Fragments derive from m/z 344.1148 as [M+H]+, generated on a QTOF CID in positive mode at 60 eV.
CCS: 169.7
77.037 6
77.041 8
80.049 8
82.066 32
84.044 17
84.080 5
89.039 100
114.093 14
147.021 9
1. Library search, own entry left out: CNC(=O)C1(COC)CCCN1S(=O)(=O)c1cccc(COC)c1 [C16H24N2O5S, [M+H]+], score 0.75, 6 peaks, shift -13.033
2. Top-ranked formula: C15H21NO6S
3. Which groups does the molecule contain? carboxylic acid, methoxy, sulfonamide, benzene ring, pyrrolidine
4. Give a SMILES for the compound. O=S(=O)(c1cccc(COC)c1)N1CCCC1(COC)C(=O)O
